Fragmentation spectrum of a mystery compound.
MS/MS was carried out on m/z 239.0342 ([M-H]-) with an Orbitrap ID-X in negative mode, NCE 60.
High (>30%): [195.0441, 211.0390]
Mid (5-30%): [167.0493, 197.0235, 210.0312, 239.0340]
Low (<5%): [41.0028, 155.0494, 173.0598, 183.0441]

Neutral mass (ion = [M-H]-): 239.0342 + 1.0073 = 240.0415 Da.
Filtering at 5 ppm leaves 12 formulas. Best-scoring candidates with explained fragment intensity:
C12H10F2OS -2.4 ppm, 60%
C14H8O4 -3.3 ppm, 98%
C6H10ClFN4O3 -4.5 ppm, 100%
Tie-break: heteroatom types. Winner C14H8O4 (-3.3 ppm, RDBE 11); runner-up C6H10ClFN4O3 needs more element kinds.
Interpreting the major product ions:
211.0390 C13H7O3-, loss of carbon monoxide (CO)
210.0312 C13H6O3-, loss of CHO
195.0441 C13H7O2-, loss of CO2
183.0441 C12H7O2-, loss of C2O2
167.0493 C12H7O-, loss of C2O3
Spectrum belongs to Xanthopurpurin (C14H8O4); structure given as O=C1c2ccccc2C(=O)c2c(O)cc(O)cc21.
Superclass/class: Benzenoids / Anthracenes
